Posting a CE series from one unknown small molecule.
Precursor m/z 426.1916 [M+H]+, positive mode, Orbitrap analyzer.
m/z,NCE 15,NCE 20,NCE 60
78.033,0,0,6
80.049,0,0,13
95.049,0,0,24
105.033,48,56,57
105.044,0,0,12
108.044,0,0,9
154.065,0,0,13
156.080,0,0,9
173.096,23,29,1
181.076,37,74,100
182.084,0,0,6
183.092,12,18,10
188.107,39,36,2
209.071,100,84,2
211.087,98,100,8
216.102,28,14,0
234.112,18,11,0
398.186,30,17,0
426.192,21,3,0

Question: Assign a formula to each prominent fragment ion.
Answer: 216.102 C13H14NO2+; 188.107 C12H14NO+; 173.096 C12H13O+; 154.065 C11H8N+; 105.033 C7H5O+; 95.049 C6H7O+; 80.049 C5H6N+
Question: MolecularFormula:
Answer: C25H23N5O2
Question: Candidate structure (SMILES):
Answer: C1CN(C(=O)c2nnn(-c3ccccc3)c2-n2cccc2)CCC1C(=O)c1ccccc1
